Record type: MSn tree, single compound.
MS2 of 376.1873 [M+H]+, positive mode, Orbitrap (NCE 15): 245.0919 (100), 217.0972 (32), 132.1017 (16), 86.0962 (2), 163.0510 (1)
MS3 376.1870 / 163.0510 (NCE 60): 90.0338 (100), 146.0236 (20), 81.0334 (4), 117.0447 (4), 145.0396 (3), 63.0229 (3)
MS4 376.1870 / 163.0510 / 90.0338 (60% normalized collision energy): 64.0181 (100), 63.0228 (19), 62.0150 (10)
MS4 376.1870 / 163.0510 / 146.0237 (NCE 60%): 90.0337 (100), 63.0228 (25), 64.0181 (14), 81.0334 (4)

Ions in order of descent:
C19H26N3O5+, minus C11H19NO3 gives C8H7N2O2+, minus H3N gives C8H4NO2+
Formula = C19H25N3O5
Class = Organic acids and derivatives > Carboxylic acids and derivatives
Name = EiM07-17671
Smiles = CCC(C)C(NC(=O)C(C(C)C)n1c(=O)[nH]c2ccccc2c1=O)C(=O)O
